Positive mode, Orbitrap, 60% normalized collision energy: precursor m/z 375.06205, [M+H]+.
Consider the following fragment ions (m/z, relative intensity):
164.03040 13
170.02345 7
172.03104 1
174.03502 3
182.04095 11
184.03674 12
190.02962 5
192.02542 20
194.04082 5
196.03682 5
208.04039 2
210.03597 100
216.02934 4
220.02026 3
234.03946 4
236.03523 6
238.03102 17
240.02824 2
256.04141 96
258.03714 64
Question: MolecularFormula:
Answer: C15H13F3N2O4S
Question: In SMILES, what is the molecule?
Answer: O=C(c1cc2cccc(C(F)(F)F)c2[nH]c1=O)N1CCS(=O)(=O)CC1
Question: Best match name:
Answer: 4-[2-oxo-8-(trifluoromethyl)-1,2-dihydroquinoline-3-carbonyl]-1lambda6-thiomorpholine-1,1-dione
